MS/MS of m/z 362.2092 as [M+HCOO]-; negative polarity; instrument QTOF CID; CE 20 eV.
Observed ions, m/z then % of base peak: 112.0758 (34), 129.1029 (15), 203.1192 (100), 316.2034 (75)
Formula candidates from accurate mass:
C18H27N3O2 (+2.1 ppm), C16H32NO3P (-3.1 ppm), C17H32ClNO2 (-3.7 ppm), C11H24FN9O (+7.0 ppm), C16H26F3N3 (+9.8 ppm); 12 CHNOPSFCl formulas within 10 ppm
Formula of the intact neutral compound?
C18H27N3O2
Q: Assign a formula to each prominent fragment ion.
316.2034 C18H26N3O2-; 203.1192 C12H15N2O-; 129.1029 C6H13N2O-; 112.0758 C6H10NO-
What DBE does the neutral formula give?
7
Deduced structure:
Cc1ccccc1C1(CNC(=O)NCCC(=O)NC(C)C)CC1
